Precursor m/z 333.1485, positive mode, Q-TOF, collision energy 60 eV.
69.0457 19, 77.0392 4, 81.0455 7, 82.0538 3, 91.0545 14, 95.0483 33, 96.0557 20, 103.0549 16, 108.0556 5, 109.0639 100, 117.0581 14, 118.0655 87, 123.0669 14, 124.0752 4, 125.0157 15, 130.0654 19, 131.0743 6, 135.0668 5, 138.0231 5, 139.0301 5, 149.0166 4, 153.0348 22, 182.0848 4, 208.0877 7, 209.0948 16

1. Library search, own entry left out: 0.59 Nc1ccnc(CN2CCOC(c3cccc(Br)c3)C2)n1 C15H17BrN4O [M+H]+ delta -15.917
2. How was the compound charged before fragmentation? [M+H]+
3. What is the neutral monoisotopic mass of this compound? 332.1404
4. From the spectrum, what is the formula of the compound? C17H21ClN4O
5. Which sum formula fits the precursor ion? C17H22ClN4O+
6. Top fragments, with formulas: 130.0654 C9H8N+, 125.0157 C7H6Cl+, 123.0669 C5H7N4+, 118.0655 C8H8N+, 109.0639 C7H9O+, 103.0549 C8H7+, 96.0557 C4H6N3+, 95.0483 C6H7O+
7. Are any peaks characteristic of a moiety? 125.0157 = chlorobenzyl; 91.0545 = benzyl/tropylium
8. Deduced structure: n1c(N)ccnc1CN1CC(c2ccccc2Cl)OCC1(C)C
9. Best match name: 2-{[2-(2-chlorophenyl)-5,5-dimethylmorpholin-4-yl]methyl}pyrimidin-4-amine
